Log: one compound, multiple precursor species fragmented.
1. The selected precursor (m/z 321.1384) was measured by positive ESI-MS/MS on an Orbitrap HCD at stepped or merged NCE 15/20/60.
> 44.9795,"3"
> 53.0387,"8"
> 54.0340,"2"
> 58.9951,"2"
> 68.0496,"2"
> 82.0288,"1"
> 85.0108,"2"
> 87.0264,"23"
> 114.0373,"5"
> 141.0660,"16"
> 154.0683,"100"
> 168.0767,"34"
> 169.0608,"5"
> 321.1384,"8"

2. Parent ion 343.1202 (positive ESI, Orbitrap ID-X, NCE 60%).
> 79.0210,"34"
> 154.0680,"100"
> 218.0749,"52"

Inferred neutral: 320.1311 from 321.1384 as [M+H]+, 320.1310 from 343.1202 as [M+Na]+
Formula	C15H20N4O2S
Fragments	from the [M+Na]+ precursor, 154.0680 C8H12NS+
Smiles	Cc1nc(C(=O)NC(C)(C)c2nc(C)c(C)s2)c(=O)[nH]c1C
